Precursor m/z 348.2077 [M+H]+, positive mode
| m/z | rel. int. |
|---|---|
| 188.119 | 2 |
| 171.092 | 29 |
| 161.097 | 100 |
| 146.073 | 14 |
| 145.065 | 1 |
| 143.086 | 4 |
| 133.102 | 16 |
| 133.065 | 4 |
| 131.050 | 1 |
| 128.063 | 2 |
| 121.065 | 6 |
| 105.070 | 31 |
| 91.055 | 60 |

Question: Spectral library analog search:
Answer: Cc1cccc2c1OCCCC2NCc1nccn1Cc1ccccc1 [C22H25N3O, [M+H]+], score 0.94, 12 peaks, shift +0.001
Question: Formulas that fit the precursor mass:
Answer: C14H27ClFN7 (+1.1 ppm), C22H25N3O (+1.9 ppm), C16H27F2N3O3 (-4.7 ppm), C19H29N3OS (-7.8 ppm); 26 CHNOPSFCl formulas within 10 ppm
Question: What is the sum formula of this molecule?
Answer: C22H25N3O
Question: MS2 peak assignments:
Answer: 161.097 C11H13O+, 105.070 C8H9+, 91.055 C7H7+
Question: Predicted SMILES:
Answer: c1cc2c(cc1C)OCCCC2NCc1nccn1Cc1ccccc1
Question: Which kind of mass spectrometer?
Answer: Bruker timsTOF Pro 2
Question: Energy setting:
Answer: 40 eV
Question: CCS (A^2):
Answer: 180.8
